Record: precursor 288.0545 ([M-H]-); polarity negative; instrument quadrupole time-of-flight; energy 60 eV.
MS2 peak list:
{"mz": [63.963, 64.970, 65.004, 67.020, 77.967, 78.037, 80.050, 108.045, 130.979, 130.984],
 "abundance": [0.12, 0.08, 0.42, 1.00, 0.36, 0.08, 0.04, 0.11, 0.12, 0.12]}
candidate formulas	C11H15NO6S (-0.8 ppm), C8H13F2NO8 (+3.0 ppm), C12H16FNO2S2 (+3.9 ppm), C8H17Cl2N3O4 (+7.5 ppm), C7H14F3N5S2 (-8.6 ppm); 43 CHNOPSFCl formulas within 10 ppm
formula	C11H15NO6S
fragments	108.045 C6H6NO-; 80.050 C5H6N-; 78.037 C2H8NS-; 77.967 NO2S-; 67.020 C4H3O-; 65.004 C4HO-; 64.970 HO2S-; 63.963 O2S-
smiles	COCC1(C(=O)O)CCCN1S(=O)(=O)c1ccco1
